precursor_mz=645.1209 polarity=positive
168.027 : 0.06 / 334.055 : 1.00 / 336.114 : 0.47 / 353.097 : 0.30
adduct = [2M+Na]+
formula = C13H14ClN3O4
groups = amide; morpholine; furan; aryl chloride
smiles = Cc1nnc(C2CN(C(=O)c3ccoc3Cl)CC(C)O2)o1
instrument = Bruker timsTOF Pro 2
collision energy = 20 eV
ccs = 235.0
